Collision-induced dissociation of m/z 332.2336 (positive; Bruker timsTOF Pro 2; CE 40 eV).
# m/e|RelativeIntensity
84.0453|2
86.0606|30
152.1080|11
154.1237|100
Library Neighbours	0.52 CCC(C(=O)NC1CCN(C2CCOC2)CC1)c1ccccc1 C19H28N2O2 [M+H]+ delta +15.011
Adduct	[M+H]+
Formula	C19H29N3O2
Rdbe	7
Groups	amide; tertiary amine; benzene ring; morpholine
Smiles	CN(C)Cc1cccc(NC(=O)C2COCCN2CC2CCC2)c1
